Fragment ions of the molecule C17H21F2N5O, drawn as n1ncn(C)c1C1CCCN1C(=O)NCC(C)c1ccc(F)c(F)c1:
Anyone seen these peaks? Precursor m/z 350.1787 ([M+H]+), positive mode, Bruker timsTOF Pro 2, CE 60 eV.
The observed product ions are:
     Ion m/z    abundance        label
    127.0358           75      C7H5F2+
     84.0560          999      C3H6N3+
     70.0658          268       C4H8N+
CCS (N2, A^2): 170.4
